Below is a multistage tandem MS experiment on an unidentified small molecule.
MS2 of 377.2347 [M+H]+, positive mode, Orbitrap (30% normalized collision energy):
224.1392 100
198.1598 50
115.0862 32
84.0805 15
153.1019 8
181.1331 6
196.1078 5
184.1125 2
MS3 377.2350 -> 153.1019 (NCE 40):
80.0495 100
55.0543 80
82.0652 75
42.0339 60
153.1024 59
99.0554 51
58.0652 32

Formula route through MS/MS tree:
C20H30FN4O2+ -(C12H17FN2O)-> C8H13N2O+
What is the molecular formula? C20H29FN4O2
Structure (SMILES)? CCN1CCN(C2CCN(C(=O)NC(C)Cc3ccccc3F)CC2)C1=O
